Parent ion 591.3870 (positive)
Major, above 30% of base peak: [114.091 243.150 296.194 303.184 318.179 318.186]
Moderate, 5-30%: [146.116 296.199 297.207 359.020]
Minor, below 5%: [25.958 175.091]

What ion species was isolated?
[2M+H]+
Formula:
C15H25N3O3
For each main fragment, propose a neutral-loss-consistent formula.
146.116 C7H16NO2+; 114.091 C6H12NO+
Which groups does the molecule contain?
amide; methoxy; pyrrolidine; pyrazole
Annotated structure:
COCC1CC(OC)CN1C(=O)CCc1c(C)n[nH]c1C
Instrument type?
Bruker timsTOF Pro 2
Which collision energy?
40 eV
Collision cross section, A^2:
232.6
